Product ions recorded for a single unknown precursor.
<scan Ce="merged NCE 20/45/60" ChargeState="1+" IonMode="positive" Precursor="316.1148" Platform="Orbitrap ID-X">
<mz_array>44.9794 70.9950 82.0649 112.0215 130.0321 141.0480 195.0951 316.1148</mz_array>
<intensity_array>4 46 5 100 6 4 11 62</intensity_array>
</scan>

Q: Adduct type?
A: [M+H]+
Q: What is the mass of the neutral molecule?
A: 315.1075
Q: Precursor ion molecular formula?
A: C13H22N3O2S2+
Q: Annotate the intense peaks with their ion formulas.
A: 195.0951 C10H15N2S+, 130.0321 C5H8NOS+, 112.0215 C5H6NS+, 82.0649 C5H8N+, 70.9950 C3H3S+
Q: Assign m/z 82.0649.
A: C5H8N+
Q: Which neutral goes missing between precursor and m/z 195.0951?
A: C3H7NO2S
Q: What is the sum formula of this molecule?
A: C13H21N3O2S2
Q: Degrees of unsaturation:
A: 5
Q: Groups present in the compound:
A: tertiary amine; sulfonamide; piperidine; thiazole
Q: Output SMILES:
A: Cc1nc(CN2CCC(NS(=O)(=O)C3CC3)CC2)cs1
